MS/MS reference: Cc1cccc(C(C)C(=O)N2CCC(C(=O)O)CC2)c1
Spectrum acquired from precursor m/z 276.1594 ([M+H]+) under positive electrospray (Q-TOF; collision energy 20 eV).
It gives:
<mz_values>112.0763 119.0862 130.0869 276.1595</mz_values>
<intensity_values>13.6 73.8 100.0 88.8</intensity_values>
<ann>"C6H10NO+" "C9H11+" "C6H12NO2+" "C16H22NO3+"</ann>
